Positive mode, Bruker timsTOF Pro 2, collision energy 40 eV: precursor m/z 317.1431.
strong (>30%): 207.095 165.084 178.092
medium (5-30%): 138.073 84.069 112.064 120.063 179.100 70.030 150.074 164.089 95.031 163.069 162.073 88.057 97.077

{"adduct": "[M+H]+", "candidate_formulas": "C13H18F2N4O3 (+3.6 ppm), C15H24O5S (+4.4 ppm), C8H19ClF2N8O (+6.3 ppm), C8H16F4N8O (-7.9 ppm); 43 CHNOPSFCl formulas within 10 ppm", "formula": "C13H18F2N4O3", "smiles": "O=C(c1nc(C2CC2)no1)N1CCN(CC(F)(F)CO)CC1", "name": "3-[4-(3-cyclopropyl-1,2,4-oxadiazole-5-carbonyl)piperazin-1-yl]-2,2-difluoropropan-1-ol"}
